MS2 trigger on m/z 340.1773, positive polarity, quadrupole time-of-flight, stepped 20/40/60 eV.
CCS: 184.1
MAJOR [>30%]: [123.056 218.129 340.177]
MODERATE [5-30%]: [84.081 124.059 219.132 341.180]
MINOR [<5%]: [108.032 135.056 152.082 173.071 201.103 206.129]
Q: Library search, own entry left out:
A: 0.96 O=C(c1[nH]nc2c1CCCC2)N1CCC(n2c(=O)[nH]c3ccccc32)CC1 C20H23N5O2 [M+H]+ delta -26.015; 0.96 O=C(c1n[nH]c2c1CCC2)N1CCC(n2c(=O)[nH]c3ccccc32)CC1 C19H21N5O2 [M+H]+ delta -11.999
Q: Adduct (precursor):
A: [M+H]+
Q: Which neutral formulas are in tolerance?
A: C18H21N5O2 (+1.5 ppm), C10H22F5N5O2 (+1.9 ppm), C14H29NO6S (-4.5 ppm), C11H26N5O5P (+8.5 ppm); 34 CHNOPSFCl formulas within 10 ppm
Q: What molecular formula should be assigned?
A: C18H21N5O2
Q: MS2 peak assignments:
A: 218.129 C12H16N3O+, 123.056 C6H7N2O+, 84.081 C5H10N+
Q: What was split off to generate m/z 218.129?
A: C6H6N2O
Q: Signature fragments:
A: 84.081 = tetrahydropyridinium (piperidine type)
Q: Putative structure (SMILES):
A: CCc1cc(C(=O)N2CCC(n3c(=O)[nH]c4ccccc43)CC2)[nH]n1
